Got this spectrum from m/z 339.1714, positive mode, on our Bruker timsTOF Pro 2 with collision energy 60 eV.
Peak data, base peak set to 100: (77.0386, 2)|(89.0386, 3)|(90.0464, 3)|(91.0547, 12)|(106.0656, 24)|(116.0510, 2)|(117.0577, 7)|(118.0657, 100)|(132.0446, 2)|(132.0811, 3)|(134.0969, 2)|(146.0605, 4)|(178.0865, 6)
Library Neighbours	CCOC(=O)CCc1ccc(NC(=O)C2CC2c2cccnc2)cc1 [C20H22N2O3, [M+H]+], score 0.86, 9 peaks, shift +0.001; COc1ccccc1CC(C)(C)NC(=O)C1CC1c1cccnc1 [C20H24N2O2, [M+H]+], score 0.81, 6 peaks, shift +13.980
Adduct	[M+H]+
Neutral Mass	338.1630
Formula	C20H22N2O3
Fragments	178.0865 C10H12NO2+, 118.0657 C8H8N+, 117.0577 C8H7N+, 106.0656 C7H8N+, 91.0547 C7H7+
Rdbe	11
Smiles	c1ccc2c(c1)N(C(=O)Cc1ccc(NCC(=O)OC)cc1)CCC2
